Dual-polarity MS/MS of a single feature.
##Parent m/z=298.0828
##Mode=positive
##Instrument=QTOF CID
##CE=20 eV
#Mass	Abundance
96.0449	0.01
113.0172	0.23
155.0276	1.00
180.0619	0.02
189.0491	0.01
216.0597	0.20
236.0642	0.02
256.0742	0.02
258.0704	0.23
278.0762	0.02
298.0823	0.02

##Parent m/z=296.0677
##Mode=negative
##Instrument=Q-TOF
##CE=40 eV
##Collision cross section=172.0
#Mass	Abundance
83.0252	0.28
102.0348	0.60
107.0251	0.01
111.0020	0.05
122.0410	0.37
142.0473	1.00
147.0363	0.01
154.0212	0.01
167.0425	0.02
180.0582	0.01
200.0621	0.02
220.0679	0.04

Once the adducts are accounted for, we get 297.0755 from 298.0828 as [M+H]+; 297.0750 from 296.0677 as [M-H]-.
formula	C13H13F2N3OS
fragments	from the [M-H]- precursor, 142.0473 C7H6F2N-, 122.0410 C7H5FN-, 111.0020 C4H3N2S-, 102.0348 C7H4N-
smiles	CC(=O)Nc1nc(CNc2cccc(C(F)F)c2)cs1
